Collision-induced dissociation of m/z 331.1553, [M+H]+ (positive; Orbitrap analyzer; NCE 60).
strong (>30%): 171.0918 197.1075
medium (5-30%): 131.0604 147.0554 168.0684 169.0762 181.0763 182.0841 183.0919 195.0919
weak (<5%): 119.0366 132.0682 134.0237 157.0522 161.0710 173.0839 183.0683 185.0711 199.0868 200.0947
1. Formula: C20H18N4O
2. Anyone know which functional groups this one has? aniline nitrogen, pyridine, piperidine, furan
3. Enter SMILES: c12ccnc(N3CCC(c4ccc5cccnc5n4)CC3)c1cco2
